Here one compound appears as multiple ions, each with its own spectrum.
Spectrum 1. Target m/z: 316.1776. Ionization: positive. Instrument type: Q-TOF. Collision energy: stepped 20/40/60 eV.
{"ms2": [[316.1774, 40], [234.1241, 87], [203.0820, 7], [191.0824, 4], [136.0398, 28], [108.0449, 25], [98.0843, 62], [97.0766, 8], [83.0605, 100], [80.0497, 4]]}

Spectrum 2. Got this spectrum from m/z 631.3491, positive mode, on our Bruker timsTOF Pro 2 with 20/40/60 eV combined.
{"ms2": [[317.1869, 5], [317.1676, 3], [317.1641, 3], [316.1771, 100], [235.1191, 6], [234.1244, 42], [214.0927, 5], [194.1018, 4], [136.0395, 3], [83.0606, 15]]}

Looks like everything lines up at 315.1703 from 316.1776 as [M+H]+, 315.1709 from 631.3491 as [2M+H]+ neutral.
{"formula": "C16H21N5O2", "fragments": "from the [M+H]+ precursor, 234.1241 C12H16N3O2+, 136.0398 C7H6NO2+, 108.0449 C6H6NO+, 98.0843 C5H10N2+, 83.0605 C4H7N2+", "smiles": "Cc1cc(C(=O)N2CCN(C)C(c3nccn3C)C2)cc(O)n1", "name": "6-methyl-4-[4-methyl-3-(1-methyl-1H-imidazol-2-yl)piperazine-1-carbonyl]pyridin-2-ol"}
